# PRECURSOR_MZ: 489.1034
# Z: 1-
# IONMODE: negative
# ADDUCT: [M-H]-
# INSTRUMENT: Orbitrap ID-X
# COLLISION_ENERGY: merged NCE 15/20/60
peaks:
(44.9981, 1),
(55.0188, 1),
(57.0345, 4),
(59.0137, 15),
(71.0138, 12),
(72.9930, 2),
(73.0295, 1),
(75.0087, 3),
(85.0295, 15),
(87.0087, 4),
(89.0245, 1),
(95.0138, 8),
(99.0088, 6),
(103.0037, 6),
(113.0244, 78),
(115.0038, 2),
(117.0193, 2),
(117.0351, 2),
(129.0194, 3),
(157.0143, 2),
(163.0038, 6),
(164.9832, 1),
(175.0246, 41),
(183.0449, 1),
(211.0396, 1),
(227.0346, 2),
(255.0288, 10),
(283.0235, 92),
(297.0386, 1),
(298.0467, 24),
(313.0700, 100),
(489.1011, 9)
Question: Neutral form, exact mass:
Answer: 490.1111
Question: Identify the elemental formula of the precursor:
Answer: C23H21O12-
Question: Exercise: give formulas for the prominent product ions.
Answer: 313.0700 C17H13O6-, 298.0467 C16H10O6-, 175.0246 C6H7O6-, 113.0244 C5H5O3-, 95.0138 C5H3O2-, 85.0295 C4H5O2-, 71.0138 C3H3O2-, 59.0137 C2H3O2-
Question: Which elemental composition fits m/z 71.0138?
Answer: C3H3O2-
Question: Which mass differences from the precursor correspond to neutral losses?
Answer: C6H8O6 (an anhydro-hexuronic acid) to 313.0700
Question: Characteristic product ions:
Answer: 175.0246 = glucuronate minus water; 113.0244 = hexuronic-acid or hexose ring fragment; 59.0137 = acetate or sugar cross-ring ion
Question: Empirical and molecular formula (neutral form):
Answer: C23H22O12
Question: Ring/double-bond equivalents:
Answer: 13
Question: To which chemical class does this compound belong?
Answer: Phenylpropanoids and polyketides > Flavonoids > Flavonoid glycosides
Question: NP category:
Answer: Shikimates and Phenylpropanoids / Flavonoids
Question: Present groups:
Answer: carboxylic acid, phenol, alcohol, methoxy, glycoside, benzene ring
Question: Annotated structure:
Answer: COc1ccc(-c2cc(=O)c3c(O)c(OC)c(OC4OC(C(=O)O)C(O)C(O)C4O)cc3o2)cc1
Question: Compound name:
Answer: Comanthoside B
